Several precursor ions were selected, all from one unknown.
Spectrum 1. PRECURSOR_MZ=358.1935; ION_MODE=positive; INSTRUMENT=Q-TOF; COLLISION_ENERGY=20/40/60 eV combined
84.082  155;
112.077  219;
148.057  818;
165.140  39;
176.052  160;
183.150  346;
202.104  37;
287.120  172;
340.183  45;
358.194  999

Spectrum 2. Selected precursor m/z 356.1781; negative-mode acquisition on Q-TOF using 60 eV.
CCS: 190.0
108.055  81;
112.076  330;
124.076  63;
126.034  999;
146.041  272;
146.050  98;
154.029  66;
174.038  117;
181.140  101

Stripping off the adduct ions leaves 357.1862 from 358.1935 as [M+H]+; 357.1854 from 356.1781 as [M-H]-.
Which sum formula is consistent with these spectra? C20H24FN3O2
Assign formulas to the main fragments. from the [M+H]+ precursor, 287.120 C16H16FN2O2+; 183.150 C10H19N2O+; 176.052 C10H7FNO+; 148.057 C9H7FN+; 112.077 C6H10NO+
Putative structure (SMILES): O=C(NCC1CC1)C1CCCN(C(=O)Cc2c[nH]c3ccc(F)cc23)C1
